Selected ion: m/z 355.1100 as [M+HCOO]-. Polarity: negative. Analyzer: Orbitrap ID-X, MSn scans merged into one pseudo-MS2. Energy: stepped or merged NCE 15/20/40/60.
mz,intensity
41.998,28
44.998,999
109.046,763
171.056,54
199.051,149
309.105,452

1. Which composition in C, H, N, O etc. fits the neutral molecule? C18H15FN2O2
2. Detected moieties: amide, benzene ring, pyridine, furan, aryl fluoride
3. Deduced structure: O=C(Cc1ccc(F)cc1)NCc1ccc(-c2ccoc2)nc1
